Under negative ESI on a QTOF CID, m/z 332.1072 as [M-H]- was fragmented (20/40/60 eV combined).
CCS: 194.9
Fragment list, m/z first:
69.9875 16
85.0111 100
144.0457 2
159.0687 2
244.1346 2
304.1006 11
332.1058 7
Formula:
C16H19N3O3S
Proposed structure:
CCc1nnsc1C(=O)Nc1cccc(OCC2CCCO2)c1
Identify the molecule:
4-ethyl-N-{3-[(oxolan-2-yl)methoxy]phenyl}-1,2,3-thiadiazole-5-carboxamide
